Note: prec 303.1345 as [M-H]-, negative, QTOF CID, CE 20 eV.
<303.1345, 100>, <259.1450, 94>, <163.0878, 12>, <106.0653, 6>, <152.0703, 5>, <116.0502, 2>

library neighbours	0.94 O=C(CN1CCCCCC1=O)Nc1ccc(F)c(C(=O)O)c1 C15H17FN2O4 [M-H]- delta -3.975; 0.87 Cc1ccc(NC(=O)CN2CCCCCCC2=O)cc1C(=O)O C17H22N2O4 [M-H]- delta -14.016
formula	C16H20N2O4
smiles	Cc1cc(NC(=O)CN2CCCCCC2=O)cc(C(=O)O)c1
